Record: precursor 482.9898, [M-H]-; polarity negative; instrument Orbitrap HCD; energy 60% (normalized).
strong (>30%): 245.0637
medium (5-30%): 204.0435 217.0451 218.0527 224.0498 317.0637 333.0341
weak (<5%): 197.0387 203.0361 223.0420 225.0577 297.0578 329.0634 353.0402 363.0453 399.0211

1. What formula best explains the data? C19H12Cl2F2N4O3S
2. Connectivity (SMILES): Nc1ncc(C#Cc2c(F)ccc(NS(=O)(=O)c3cc(Cl)cc(CO)c3Cl)c2F)cn1
3. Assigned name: GCN2-IN-6
